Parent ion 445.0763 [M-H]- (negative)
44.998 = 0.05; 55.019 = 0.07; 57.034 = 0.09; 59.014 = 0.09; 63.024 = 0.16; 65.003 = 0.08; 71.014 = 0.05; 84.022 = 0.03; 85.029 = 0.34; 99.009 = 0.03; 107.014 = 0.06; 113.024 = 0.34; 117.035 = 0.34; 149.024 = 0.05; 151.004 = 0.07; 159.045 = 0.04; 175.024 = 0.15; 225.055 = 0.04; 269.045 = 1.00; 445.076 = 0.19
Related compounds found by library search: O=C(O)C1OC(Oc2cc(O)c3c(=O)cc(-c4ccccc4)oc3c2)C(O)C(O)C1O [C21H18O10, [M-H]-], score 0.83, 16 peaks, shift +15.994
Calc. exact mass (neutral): 446.0849
Which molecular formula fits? C21H18O11
Which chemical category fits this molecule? Phenylpropanoids and polyketides > Flavonoids > Flavonoid glycosides
Classify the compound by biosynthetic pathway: Shikimates and Phenylpropanoids / Flavonoids / Flavones
Translate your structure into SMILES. O=C(O)C1OC(Oc2cc(O)c3c(=O)cc(-c4ccc(O)cc4)oc3c2)C(O)C(O)C1O
Identify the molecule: apigenin-7-O-glucuronide
Instrument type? Orbitrap ID-X, MSn scans merged into one pseudo-MS2
Energy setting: NCE 15/20/30/40/60 merged
